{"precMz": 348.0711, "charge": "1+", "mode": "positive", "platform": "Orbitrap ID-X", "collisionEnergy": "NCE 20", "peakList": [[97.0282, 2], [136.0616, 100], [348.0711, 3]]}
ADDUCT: [M+H]+
CANDIDATE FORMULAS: C7H10ClF4N9O (+1.5 ppm), C10H14N5O7P (+2.1 ppm), C8H16F2N5O4PS (+2.8 ppm); 53 CHNOPSFCl formulas within 5 ppm
FORMULA: C10H14N5O7P
FRAGMENTS: 136.0616 C5H6N5+
NP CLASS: Carbohydrates; Nucleosides; Purine nucleos(t)ides
SMILES: Nc1ncnc2c1ncn2C1OC(COP(=O)(O)O)C(O)C1O
NAME: 5'-adenylic acid
